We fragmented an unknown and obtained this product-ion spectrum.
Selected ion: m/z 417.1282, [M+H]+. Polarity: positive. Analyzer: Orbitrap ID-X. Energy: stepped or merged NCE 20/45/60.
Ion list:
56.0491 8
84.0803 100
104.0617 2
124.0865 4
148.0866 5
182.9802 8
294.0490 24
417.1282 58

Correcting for [M+H]+, the parent compound comes out at 417.1282 - 1.0073 = 416.1209 Da.
The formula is C20H25BrN4O (-0.6 ppm, RDBE 10).
Annotated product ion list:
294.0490 C14H17BrNO+, loss of C6H9N3
182.9802 C8H8Br+, loss of C12H18N4O
148.0866 C8H10N3+, loss of C12H16BrNO
124.0865 C6H10N3+, loss of C14H16BrNO
84.0803 C5H10N+, loss of C15H16BrN3O; tetrahydropyridinium (piperidine type)
56.0491 C3H6N+, loss of C17H20BrN3O
Conclusion: 3-(2-bromophenyl)-1-{3-[methyl(5-methylpyrimidin-2-yl)amino]piperidin-1-yl}propan-1-one, C20H25BrN4O, C1CCN(C(=O)CCc2ccccc2Br)CC1N(C)c1ncc(C)cn1.
